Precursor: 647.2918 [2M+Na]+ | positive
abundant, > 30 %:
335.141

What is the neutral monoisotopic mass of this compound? 312.1508. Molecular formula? C15H24N2O3S. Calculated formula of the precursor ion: C30H48N4NaO6S2+. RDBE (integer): 5. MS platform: Bruker timsTOF Pro 2. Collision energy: 40 eV. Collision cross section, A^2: 258.4.
